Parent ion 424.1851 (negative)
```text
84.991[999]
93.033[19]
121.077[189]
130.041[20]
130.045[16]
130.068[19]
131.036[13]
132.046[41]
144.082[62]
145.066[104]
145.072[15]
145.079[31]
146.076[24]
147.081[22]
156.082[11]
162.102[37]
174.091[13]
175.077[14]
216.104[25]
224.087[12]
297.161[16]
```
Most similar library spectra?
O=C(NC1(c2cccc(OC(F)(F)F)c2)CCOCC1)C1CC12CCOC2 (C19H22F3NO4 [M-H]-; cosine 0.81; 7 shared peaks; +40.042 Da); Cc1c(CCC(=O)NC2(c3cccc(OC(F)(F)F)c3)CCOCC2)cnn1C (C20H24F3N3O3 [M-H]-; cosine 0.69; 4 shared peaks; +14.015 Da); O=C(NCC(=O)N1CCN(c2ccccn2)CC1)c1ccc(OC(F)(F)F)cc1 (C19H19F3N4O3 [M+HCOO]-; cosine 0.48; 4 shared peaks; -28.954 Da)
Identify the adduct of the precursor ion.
[M-H]-
What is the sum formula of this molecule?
C21H26F3N3O3
Identity:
3-(3,5-dimethyl-1H-pyrazol-4-yl)-N-{4-[3-(trifluoromethoxy)phenyl]oxan-4-yl}butanamide
Annotation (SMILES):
Cc1n[nH]c(C)c1C(C)CC(=O)NC1(c2cccc(OC(F)(F)F)c2)CCOCC1
MS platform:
Bruker timsTOF Pro 2
CE:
60 eV
Collision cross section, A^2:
194.2
